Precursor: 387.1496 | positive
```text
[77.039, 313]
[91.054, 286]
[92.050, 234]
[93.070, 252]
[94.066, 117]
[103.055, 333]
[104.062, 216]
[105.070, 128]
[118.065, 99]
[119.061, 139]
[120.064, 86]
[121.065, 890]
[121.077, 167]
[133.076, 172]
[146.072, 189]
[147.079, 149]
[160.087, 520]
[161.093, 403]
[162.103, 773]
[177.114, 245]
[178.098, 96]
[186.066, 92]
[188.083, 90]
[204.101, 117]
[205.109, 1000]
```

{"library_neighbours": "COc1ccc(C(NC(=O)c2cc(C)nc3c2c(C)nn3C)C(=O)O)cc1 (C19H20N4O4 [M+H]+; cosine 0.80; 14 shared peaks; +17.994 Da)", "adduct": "[M+H]+", "neutral_mass": "386.1413", "candidate_formulas": "C15H25ClF2N2O5 (+0.8 ppm), C19H22N4O3S (+2.8 ppm), C12H25ClFN6O3P (+6.5 ppm); 120 CHNOPSFCl formulas within 10 ppm", "formula": "C19H22N4O3S", "fragments": "205.109 C10H13N4O+; 162.103 C9H12N3+; 160.087 C9H10N3+", "diagnostic_ions": "91.054 = benzyl/tropylium; 77.039 = phenyl", "smiles": "Cc1cc(C(=O)NC(C)c2ccc(S(C)(=O)=O)cc2)c2c(C)nn(C)c2n1", "instrument": "Bruker timsTOF Pro 2", "collision_energy": "60 eV", "ccs": "178.4"}
